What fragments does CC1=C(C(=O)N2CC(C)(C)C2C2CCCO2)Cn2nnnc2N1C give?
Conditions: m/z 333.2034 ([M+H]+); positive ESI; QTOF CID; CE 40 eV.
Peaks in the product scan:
<80.051, 26> "C5H6N+", <81.034, 34> "C5H5O+", <93.045, 24> "C5H5N2+", <97.065, 24> "C6H9O+", <108.045, 13> "C6H6NO+", <110.061, 46> "C6H8NO+", <121.040, 12> "C6H5N2O+", <122.072, 55>, <124.088, 13>, <139.112, 36> "C9H15O+", <150.067, 70>, <178.073, 100> "C7H8N5O+"
